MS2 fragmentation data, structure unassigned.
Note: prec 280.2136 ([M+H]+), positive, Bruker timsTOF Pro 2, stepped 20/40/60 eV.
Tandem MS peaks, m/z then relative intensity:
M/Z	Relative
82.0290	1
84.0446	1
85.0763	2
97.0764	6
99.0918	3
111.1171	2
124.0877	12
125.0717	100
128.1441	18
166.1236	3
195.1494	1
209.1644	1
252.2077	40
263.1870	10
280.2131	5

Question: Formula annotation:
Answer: C14H25N5O
Question: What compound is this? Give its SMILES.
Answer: NCCCn1cc(C(=O)NCCCC2CCCC2)nn1
Question: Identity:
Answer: 1-(3-aminopropyl)-N-(3-cyclopentylpropyl)-1H-1,2,3-triazole-4-carboxamide
